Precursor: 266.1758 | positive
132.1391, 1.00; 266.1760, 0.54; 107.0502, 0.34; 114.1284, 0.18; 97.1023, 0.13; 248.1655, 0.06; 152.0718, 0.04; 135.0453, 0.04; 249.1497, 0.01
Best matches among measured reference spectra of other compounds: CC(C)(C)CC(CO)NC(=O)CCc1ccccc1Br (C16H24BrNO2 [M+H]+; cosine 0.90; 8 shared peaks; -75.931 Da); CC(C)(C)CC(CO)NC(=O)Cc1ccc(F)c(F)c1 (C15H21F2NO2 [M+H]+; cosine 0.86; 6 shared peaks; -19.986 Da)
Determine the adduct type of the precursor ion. [M+H]+
Composition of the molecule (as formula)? C15H23NO3
Calculated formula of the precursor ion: C15H24NO3+
Can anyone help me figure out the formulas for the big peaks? 248.1655 C15H22NO2+, 132.1391 C7H18NO+, 114.1284 C7H16N+, 107.0502 C7H7O+, 97.1023 C7H13+
Rings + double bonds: 5
Structure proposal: C(O)C(CC(C)(C)C)NC(=O)Cc1ccccc1O
Instrument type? Bruker timsTOF Pro 2
Which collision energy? 20 eV
